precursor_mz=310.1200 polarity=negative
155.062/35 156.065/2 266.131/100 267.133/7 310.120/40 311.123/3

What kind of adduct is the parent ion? [M-H]-
Neutral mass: 311.1270
Which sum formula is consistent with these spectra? C17H17N3O3
Deduce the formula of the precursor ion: C17H16N3O3-
What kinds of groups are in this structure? carboxylic acid; amide; benzene ring; piperidine; pyrimidine
Top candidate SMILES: O=C(O)C1CCCN(C(=O)c2cnc(-c3ccccc3)nc2)C1
Instrument: Bruker timsTOF Pro 2
Energy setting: 20 eV
Collision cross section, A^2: 180.1
